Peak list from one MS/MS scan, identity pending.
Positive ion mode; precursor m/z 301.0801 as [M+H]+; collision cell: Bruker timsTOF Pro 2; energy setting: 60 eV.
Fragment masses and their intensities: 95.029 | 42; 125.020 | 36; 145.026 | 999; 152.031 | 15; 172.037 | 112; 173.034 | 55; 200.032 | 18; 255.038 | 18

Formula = C13H11F3N2O3
Smiles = CCOC(=O)c1nn(-c2cccc(C(F)(F)F)c2)cc1O
